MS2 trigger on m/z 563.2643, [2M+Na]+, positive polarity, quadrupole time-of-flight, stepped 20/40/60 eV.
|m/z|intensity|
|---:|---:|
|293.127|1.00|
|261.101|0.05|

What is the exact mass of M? 270.1368. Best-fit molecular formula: C16H18N2O2. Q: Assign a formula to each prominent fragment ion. 293.127 C16H18N2NaO2+, 261.101 C15H14N2NaO+. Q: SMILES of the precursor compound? COC1(CC(=O)Nc2cc3ccccc3cn2)CCC1. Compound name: N-(isoquinolin-3-yl)-2-(1-methoxycyclobutyl)acetamide.
